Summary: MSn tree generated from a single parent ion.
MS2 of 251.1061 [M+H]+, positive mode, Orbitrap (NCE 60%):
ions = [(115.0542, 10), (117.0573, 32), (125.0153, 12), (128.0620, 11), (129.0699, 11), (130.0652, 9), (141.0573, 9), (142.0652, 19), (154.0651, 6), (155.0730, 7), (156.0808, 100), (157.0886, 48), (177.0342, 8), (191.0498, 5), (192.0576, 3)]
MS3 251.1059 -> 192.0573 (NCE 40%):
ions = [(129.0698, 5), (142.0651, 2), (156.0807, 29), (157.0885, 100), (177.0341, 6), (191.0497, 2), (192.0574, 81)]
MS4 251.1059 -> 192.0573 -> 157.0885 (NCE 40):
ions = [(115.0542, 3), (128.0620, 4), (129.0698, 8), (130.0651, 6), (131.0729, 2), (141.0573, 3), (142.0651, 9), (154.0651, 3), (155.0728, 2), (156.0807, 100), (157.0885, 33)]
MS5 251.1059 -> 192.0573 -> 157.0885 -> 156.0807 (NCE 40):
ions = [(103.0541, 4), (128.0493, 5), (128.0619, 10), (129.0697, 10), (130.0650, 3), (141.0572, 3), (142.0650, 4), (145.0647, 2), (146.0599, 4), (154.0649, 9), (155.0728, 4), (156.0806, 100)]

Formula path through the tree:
C12H16ClN4+ -(CH5N3)-> C11H11ClN+ -(Cl)-> C11H11N+ -(H)-> C11H10N+
1. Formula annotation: C12H15ClN4
2. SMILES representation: CNC(C)c1cn(-c2ccc(Cl)cc2C)nn1
3. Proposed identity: {1-[1-(4-chloro-2-methylphenyl)-1H-1,2,3-triazol-4-yl]ethyl}(methyl)amine
